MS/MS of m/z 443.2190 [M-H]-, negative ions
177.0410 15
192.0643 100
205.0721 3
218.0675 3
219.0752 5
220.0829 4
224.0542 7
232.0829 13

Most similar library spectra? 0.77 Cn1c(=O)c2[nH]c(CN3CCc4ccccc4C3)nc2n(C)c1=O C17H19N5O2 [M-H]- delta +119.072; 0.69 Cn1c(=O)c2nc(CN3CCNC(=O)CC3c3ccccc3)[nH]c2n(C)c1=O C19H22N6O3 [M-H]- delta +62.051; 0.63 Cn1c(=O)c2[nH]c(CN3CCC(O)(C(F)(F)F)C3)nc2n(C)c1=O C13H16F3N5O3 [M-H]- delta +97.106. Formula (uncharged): C25H28N6O2. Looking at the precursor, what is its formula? C25H27N6O2-. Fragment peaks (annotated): 232.0829 C10H10N5O2-; 192.0643 C8H8N4O2-; 177.0410 C7H5N4O2-. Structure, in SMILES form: Cn1c(=O)c2[nH]c(CN3CCN(C(c4ccccc4)c4ccccc4)CC3)nc2n(C)c1=O. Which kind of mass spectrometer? Orbitrap ID-X. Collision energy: NCE 60.
